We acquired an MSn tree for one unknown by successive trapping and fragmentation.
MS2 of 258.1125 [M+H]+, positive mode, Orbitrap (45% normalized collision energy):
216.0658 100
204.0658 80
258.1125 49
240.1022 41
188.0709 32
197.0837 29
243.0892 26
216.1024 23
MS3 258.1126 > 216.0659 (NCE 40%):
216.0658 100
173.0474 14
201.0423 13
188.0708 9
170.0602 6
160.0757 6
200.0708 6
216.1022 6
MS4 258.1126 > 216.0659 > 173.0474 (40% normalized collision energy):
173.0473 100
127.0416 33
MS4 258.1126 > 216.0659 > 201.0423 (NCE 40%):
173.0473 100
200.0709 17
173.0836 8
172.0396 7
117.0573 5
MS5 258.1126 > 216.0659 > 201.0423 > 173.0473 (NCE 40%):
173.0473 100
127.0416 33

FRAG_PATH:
C15H16NO3+ -(C3H6)-> C12H10NO3+ -(C2H3O)-> C10H7NO2+
C15H16NO3+ -(C3H6)-> C12H10NO3+ -(CH3)-> C11H7NO3+ -(CO)-> C10H7NO2+
{"formula": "C15H15NO3", "name": "Haplamine", "smiles": "COc1ccc2[nH]c(=O)c3c(c2c1)OC(C)(C)C=C3"}
